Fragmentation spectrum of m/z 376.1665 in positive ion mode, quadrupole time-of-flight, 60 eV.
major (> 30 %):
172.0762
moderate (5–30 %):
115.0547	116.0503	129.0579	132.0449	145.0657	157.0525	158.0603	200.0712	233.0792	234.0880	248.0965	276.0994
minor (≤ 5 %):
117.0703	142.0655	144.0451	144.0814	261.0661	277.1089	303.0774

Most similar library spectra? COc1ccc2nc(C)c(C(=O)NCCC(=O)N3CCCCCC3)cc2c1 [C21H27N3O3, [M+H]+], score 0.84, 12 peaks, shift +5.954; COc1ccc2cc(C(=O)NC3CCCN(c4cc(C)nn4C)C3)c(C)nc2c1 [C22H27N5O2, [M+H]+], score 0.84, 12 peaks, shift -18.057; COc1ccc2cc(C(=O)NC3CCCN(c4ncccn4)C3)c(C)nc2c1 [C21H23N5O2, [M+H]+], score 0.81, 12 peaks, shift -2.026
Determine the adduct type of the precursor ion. [M+H]+
Identify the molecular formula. C22H21N3O3
Compound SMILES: COc1ccc2nc(C)c(C(=O)Nc3cccc(C(=O)NC4CC4)c3)cc2c1
Can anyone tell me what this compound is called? N-[3-(cyclopropylcarbamoyl)phenyl]-6-methoxy-2-methylquinoline-3-carboxamide
